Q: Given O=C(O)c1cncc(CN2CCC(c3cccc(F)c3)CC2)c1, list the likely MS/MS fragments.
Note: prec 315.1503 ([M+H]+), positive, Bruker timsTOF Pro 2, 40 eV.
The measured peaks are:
<peaks>
• 80.0503 — 0.22;
• 108.0449 — 0.72;
• 118.0293 — 0.02;
• 136.0398 — 1.00;
• 138.0556 — 0.04;
• 178.1031 — 0.14;
• 180.1184 — 0.04;
• 315.1513 — 0.05
</peaks>
